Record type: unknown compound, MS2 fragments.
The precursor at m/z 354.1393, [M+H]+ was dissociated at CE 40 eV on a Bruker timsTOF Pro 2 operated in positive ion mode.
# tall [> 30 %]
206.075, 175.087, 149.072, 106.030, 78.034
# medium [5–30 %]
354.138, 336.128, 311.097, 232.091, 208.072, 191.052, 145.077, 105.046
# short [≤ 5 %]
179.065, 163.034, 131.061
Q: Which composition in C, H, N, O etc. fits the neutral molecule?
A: C18H19N5OS
Q: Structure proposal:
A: CCc1cc2c(N3CCN(C(=O)c4ccccn4)CC3)ncnc2s1
Q: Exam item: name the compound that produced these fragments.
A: 1-{6-ethylthieno[2,3-d]pyrimidin-4-yl}-4-(pyridine-2-carbonyl)piperazine
